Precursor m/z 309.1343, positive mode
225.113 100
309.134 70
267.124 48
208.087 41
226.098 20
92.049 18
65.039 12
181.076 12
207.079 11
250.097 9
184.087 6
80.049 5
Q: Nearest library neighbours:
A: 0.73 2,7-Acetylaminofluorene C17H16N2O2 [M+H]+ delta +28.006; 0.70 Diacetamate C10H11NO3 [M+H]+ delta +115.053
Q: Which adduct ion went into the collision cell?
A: [M+H]+
Q: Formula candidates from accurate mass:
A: C17H16N4O2 (-1.0 ppm), C9H20N6O4S (+1.1 ppm), C8H18FN8O2P (-1.3 ppm), C10H16N10S (-3.2 ppm), C12H16F4N4O (+3.2 ppm); 20 CHNOPSFCl formulas within 5 ppm
Q: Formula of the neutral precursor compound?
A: C17H16N4O2
Q: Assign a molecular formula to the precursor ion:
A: C17H17N4O2+
Q: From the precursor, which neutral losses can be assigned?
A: C2H2O (ketene) to 267.124
Q: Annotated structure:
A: CC(=O)Nc1cc(NC(C)=O)cc(-c2nc3ccccc3[nH]2)c1
Q: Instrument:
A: Orbitrap ID-X, MSn scans merged into one pseudo-MS2
Q: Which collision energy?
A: merged NCE 20/40/60
